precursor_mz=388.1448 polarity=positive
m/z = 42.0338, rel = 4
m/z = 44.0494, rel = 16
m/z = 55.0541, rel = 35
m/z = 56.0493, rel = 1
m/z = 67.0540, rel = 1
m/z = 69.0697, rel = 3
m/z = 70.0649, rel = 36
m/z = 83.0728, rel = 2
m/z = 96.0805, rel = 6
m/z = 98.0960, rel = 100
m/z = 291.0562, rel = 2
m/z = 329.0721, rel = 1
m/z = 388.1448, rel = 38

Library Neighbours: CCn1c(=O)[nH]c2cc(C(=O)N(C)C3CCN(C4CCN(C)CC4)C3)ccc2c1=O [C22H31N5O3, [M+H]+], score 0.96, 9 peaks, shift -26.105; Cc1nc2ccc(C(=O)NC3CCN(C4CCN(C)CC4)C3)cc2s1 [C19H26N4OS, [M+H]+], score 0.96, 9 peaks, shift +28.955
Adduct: [M+H]+
Candidate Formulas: C18H19ClFN7 (+0.2 ppm), C13H16F3N9O2 (-1.0 ppm), C18H27ClNO4P (+2.3 ppm); 56 CHNOPSFCl formulas within 5 ppm
Formula: C18H19ClFN7
Fragments: 98.0960 C6H12N+; 96.0805 C6H10N+; 70.0649 C4H8N+; 55.0541 C4H7+; 44.0494 C2H6N+; 42.0338 C2H4N+
Smiles: CN1CCC(Nc2ncc3ncnc(Nc4ccc(F)c(Cl)c4)c3n2)CC1
Name: Falnidamol
Instrument: Orbitrap ID-X
Collision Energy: NCE 15/20/60 merged
